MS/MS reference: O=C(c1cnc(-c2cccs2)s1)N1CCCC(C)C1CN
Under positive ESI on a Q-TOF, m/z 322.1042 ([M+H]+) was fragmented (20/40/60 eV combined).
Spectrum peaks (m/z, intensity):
95.0859[148] <C7H11+>, 112.1125[168] <C7H14N+>, 122.0064[113], 165.9785[932] <C7H4NS2+>, 193.9735[502] <C8H4NOS2+>, 305.0784[615] <C15H17N2OS2+>, 322.1052[999] <C15H20N3OS2+>
Collision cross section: 180.0
